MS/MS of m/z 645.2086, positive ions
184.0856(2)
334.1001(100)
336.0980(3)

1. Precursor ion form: [2M+Na]+
2. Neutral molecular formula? C17H17N3OS
3. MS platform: Bruker timsTOF Pro 2
4. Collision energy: 40 eV
5. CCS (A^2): 243.1
